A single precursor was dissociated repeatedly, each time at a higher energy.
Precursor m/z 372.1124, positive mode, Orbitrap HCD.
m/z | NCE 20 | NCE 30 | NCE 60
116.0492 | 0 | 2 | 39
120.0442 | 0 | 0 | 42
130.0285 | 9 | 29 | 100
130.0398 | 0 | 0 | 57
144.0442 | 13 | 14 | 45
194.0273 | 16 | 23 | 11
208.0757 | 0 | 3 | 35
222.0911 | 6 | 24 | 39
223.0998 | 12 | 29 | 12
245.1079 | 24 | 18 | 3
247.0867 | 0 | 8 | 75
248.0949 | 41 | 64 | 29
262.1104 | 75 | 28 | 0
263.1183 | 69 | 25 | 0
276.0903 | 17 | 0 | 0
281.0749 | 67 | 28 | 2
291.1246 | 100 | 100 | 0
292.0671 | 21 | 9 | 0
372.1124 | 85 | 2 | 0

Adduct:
[M+H]+
Chemical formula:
C17H17N5O3S
SMILES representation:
Cc1cc(S(N)(=O)=O)cc(NC(=O)c2cccc(-n3ccnn3)c2)c1C
